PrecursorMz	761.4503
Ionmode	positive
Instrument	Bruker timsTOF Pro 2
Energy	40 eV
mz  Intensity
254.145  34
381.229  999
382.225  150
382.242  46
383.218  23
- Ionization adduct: [2M+H]+
- Predicted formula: C22H28N4O2
- Main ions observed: 381.229 C22H29N4O2+
